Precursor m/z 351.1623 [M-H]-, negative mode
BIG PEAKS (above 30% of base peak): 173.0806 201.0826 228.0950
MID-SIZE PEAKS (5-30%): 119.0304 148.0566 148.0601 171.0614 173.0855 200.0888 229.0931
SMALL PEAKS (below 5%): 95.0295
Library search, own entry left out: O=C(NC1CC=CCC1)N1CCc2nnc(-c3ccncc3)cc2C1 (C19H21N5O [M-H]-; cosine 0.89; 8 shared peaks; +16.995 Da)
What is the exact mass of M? 352.1699
Elemental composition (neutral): C20H21FN4O
Determine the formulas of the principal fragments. 228.0950 C13H11FN3-, 201.0826 C12H10FN2-, 200.0888 C13H11FN-
What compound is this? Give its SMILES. O=C(NC1CC=CCC1)N1CCc2nnc(-c3cccc(F)c3)cc2C1
So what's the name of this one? N-(cyclohex-3-en-1-yl)-3-(3-fluorophenyl)-5H,6H,7H,8H-pyrido[4,3-c]pyridazine-6-carboxamide
MS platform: Bruker timsTOF Pro 2
CE: 40 eV
Collision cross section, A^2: 193.4
